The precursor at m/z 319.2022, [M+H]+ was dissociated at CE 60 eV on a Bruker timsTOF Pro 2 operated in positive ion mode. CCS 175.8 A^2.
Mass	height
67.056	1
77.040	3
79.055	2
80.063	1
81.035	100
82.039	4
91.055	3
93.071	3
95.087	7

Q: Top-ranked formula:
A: C18H26N2O3
Q: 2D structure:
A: O=C(NC(C1CC1)C1CC1)N(Cc1ccco1)CC1CCCO1
